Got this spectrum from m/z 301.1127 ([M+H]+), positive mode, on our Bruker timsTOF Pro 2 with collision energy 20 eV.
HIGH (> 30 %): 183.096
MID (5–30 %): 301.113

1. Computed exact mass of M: 300.1045
2. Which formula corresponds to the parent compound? C15H16N4OS
3. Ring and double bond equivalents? 10
4. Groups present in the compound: amide; nitrile; thiazole
5. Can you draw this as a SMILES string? Cc1nc2c(s1)C(N(C)C(=O)c1ccc(C#N)[nH]1)CCC2
